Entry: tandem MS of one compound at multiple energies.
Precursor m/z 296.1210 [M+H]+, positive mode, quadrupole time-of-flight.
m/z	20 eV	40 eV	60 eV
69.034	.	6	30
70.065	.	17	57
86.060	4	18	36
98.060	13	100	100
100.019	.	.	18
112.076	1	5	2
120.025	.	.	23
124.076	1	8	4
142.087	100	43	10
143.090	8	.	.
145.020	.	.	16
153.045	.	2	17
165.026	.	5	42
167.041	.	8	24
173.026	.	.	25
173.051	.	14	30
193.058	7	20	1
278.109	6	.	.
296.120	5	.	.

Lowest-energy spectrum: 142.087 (C7H12NO2+) on top. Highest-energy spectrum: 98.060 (C5H8NO+) on top.
1. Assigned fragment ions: 193.058 C10H7F2N2+; 173.051 C10H6FN2+; 167.041 C8H5F2N2+; 165.026 C8H3F2N2+; 145.020 C8H2FN2+; 142.087 C7H12NO2+; 120.025 C7H3FN+; 98.060 C5H8NO+
2. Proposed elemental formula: C14H15F2N3O2
3. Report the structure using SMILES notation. N#Cc1cc(F)c(NCC(O)CN2CCCC2=O)c(F)c1
4. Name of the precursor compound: 3,5-difluoro-4-{[2-hydroxy-3-(2-oxopyrrolidin-1-yl)propyl]amino}benzonitrile
